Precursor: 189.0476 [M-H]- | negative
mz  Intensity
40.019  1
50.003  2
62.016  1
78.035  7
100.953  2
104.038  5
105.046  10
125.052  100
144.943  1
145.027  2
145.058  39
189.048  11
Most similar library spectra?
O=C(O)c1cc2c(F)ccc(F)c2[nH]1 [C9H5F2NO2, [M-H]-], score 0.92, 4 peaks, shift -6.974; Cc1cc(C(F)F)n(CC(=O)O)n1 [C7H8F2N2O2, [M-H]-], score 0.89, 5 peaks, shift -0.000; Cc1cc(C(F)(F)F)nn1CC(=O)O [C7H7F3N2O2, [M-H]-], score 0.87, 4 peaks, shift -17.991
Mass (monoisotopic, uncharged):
190.0554
Formulas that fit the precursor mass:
C12H11Cl (-0.3 ppm), C7H8F2N2O2 (-2.7 ppm), C10H7FN2O (+3.3 ppm)
Elemental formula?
C7H8F2N2O2
Which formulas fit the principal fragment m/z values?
145.058 C6H7F2N2-; 125.052 C6H6FN2-; 105.046 C6H5N2-
Which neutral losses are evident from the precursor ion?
CO2 (carbon dioxide) to 145.058
2D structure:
Cc1cc(C(F)F)nn1CC(=O)O
Which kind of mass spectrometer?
Orbitrap ID-X, MSn scans merged into one pseudo-MS2
Which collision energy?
NCE 15/20/40/60 merged
